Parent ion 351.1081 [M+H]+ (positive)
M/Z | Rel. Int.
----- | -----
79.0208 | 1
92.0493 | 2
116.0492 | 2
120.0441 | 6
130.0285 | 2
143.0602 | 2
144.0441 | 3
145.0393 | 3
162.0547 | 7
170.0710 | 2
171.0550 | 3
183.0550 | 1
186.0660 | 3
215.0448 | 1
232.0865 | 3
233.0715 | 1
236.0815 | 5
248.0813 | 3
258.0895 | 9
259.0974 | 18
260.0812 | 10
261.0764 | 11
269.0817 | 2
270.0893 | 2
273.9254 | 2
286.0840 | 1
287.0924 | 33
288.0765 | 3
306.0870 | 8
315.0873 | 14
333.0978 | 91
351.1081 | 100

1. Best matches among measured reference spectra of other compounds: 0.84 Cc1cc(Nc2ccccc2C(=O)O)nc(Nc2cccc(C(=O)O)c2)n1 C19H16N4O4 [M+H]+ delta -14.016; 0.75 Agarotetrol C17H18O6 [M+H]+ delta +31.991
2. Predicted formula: C18H14N4O4
3. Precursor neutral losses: H2O (water) to 333.0978
4. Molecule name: Bisanilinopyrimidine, 3q
5. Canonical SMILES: O=C(O)c1cccc(Nc2nccc(Nc3ccccc3C(=O)O)n2)c1
6. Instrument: Orbitrap ID-X
7. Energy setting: NCE 20/30/60 merged
